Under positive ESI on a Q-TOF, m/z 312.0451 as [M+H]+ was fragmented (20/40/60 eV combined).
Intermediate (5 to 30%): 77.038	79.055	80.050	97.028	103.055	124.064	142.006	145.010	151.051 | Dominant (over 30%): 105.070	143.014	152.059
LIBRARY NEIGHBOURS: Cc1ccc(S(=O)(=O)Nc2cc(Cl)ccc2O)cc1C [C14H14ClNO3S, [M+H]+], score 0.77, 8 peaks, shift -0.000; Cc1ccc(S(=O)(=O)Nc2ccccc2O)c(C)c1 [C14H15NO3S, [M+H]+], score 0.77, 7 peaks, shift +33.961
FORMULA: C14H14ClNO3S
FRAGMENTS: 142.006 C6H5ClNO+; 105.070 C8H9+; 103.055 C8H7+; 80.050 C5H6N+; 77.038 C6H5+
DIAGNOSTIC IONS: 77.038 = phenyl
SMILES: O=S(=O)(Nc1cc(Cl)ccc1O)c1cc(C)ccc1C
